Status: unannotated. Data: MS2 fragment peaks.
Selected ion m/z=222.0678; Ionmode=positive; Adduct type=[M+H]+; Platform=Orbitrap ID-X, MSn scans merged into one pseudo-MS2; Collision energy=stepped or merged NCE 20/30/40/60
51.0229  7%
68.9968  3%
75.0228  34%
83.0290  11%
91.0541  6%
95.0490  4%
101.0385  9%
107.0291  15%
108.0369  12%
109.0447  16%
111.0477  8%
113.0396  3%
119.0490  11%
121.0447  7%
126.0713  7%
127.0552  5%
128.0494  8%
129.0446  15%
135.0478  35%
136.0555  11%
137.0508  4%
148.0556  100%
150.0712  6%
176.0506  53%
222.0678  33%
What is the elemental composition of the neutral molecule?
C10H8FN3O2
Moieties:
carboxylic acid, benzene ring, aryl fluoride
Identify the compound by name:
1-(3-fluoro-5-methylphenyl)-1H-1,2,3-triazole-4-carboxylic acid
Elucidated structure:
Cc1cc(F)cc(-n2cc(C(=O)O)nn2)c1
